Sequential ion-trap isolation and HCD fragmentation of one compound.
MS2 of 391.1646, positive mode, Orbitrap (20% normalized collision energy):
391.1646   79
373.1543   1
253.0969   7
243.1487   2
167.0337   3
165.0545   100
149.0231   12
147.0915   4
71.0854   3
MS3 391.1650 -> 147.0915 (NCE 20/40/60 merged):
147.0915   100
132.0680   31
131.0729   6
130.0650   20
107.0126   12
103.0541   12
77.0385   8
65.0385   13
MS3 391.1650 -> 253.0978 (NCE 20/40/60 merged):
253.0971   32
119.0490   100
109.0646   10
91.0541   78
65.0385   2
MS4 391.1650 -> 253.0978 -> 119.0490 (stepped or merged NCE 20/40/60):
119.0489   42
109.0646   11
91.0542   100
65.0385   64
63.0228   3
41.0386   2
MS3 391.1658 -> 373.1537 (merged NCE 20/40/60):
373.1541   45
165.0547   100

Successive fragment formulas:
C23H23N2O4+ -(C8H10O2)-> C15H13N2O2+ -(C7H6N2O)-> C8H7O+
C23H23N2O4+ -(H2O)-> C23H21N2O3+
{"adduct": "[M+H]+", "formula": "C23H22N2O4", "smiles": "COc1cccc(OC)c1C(=O)Nc1cccc(NC(=O)c2ccccc2C)c1"}
